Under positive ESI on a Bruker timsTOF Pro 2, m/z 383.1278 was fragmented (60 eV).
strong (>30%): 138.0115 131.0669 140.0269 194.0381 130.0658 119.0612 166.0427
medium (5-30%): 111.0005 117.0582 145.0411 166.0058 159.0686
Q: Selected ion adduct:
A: [M+H]+
Q: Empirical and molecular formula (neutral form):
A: C20H19ClN4O2
Q: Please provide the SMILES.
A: O=C(CCn1cnc2ccccc21)NC1CCN(c2ccc(Cl)cc2)C1=O
